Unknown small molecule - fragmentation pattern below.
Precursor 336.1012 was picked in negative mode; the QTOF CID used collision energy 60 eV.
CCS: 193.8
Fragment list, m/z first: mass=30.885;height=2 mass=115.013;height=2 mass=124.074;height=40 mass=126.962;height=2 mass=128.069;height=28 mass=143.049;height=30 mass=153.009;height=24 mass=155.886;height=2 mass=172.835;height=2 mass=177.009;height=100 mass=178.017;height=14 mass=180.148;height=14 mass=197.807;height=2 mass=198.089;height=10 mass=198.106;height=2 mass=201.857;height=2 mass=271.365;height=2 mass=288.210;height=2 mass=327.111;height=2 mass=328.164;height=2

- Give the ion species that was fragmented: [M-H]-
- Molecule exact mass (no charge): 337.1081
- Give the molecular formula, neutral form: C17H20ClNO4
- Substructures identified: carboxylic acid, amide, benzene ring, aryl chloride
- What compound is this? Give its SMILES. O=C(O)CN(C(=O)C1CC1c1cccc(Cl)c1)C1CCOCC1
- Putative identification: 2-{1-[2-(3-chlorophenyl)cyclopropyl]-N-(oxan-4-yl)formamido}acetic acid
